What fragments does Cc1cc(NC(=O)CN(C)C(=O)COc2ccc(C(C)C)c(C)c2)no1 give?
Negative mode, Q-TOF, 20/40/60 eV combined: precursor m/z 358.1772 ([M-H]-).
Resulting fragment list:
> 97.041 <0.39> (C4H5N2O-)
> 112.040 <0.04> (C5H6NO2-)
> 112.052 <0.11>
> 133.067 <0.02> (C9H9O-)
> 134.074 <0.03>
> 149.097 <1.00> (C10H13O-)
> 162.128 <0.03> (C11H16N-)
> 168.078 <0.40> (C7H10N3O2-)
> 208.073 <0.13> (C9H10N3O3-)
> 358.178 <0.27> (C19H24N3O4-)
CCS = 194.9
